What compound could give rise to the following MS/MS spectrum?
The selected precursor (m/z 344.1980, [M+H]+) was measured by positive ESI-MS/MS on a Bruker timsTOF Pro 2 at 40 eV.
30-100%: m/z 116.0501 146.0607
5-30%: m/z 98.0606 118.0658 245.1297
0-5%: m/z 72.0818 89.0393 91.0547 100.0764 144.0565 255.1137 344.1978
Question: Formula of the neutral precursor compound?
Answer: C19H25N3O3
Question: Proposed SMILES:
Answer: COc1ccc(C#N)cc1CN1CCCC(O)(C(=O)N2CCCC2)C1
Question: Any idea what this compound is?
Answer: 3-{[3-hydroxy-3-(pyrrolidine-1-carbonyl)piperidin-1-yl]methyl}-4-methoxybenzonitrile
